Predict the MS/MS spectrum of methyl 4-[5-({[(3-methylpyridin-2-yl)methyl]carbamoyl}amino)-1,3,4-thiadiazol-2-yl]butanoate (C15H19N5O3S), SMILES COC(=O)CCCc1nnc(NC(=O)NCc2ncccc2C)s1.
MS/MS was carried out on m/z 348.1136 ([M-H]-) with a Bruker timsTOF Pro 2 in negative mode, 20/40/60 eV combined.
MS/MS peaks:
72.986 7
147.056 5
200.050 100
348.113 39
